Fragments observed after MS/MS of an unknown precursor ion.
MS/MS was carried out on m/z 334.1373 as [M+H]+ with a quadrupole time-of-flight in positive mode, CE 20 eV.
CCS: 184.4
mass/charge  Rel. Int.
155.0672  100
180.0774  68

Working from [M+H]+: M = 334.1373 - 1.0073 = 333.1300 Da.
Accurate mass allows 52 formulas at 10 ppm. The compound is C17H17F2N3O2 (+3.4 ppm, 10 rings plus double bonds).
Working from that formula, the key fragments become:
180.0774 C8H10N3O2+, loss of C9H8F2
155.0672 C9H9F2+, loss of C8H9N3O2
Candidate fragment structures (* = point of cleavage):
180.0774 *NC(=O)c1cc(=O)[nH]c(C2CC2)n1
155.0672 *C(C)(C)c1ccc(F)c(F)c1
Answer: C17H17F2N3O2, CC(C)(NC(=O)c1cc(=O)[nH]c(C2CC2)n1)c1ccc(F)c(F)c1
